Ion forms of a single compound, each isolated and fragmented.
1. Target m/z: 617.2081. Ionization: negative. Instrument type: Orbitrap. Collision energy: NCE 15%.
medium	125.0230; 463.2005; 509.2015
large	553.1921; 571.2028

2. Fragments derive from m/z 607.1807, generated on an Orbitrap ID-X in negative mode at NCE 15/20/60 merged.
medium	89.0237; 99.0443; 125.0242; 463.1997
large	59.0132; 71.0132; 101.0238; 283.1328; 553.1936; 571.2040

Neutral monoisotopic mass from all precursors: 572.2099 from 617.2081 as [M+HCOO]-, 572.2113 from 607.1807 as [M+Cl]-.
1. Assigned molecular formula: C26H36O14
2. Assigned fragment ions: from the [M+Cl]- precursor, 571.2040 C26H35O14-; 553.1936 C26H33O13-; 463.1997 C24H31O9-; 125.0242 C6H5O3-
3. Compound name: Eurycomanol 2-O-
4. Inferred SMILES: C=C1C(O)C2(O)OCC34C(CC5C(C)=CC(OC6OC(CO)C(O)C(O)C6O)C(O)C5(C)C23)OC(=O)C(O)C14O
